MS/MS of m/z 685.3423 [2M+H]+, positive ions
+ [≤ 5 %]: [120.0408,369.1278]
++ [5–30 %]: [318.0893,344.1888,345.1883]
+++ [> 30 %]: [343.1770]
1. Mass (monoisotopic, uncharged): 342.1692
2. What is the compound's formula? C18H22N4O3
3. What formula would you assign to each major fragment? 343.1770 C18H23N4O3+
4. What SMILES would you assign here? Cc1ccc(-n2nnc(C(=O)N(CC(C)C(=O)O)C3CC3)c2C)cc1
5. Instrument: Bruker timsTOF Pro 2
6. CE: 20 eV
7. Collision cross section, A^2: 256.4
